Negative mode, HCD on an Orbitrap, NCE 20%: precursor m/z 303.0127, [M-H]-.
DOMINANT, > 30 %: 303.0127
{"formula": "C14H13BrN2O"}
